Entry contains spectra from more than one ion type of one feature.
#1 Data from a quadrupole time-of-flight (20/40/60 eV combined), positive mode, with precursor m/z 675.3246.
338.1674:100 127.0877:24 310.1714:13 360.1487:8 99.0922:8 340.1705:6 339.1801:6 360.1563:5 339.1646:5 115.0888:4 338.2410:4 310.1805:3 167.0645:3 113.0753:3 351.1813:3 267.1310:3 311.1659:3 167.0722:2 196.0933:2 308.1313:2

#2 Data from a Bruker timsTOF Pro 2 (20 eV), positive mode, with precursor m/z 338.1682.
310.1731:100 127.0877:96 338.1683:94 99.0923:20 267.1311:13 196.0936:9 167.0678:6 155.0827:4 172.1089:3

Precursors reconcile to 337.1587 from 675.3246 as [2M+H]+; 337.1609 from 338.1682 as [M+H]+.
FORMULA: C17H21F2N3O2
FRAGMENTS: from the [2M+H]+ precursor, 338.1674 C17H22F2N3O2+; 127.0877 C6H11N2O+; 99.0922 C5H11N2+
SMILES: CN1CCN(CC(=O)NCC2(c3ccc(F)cc3F)CC2)CC1=O
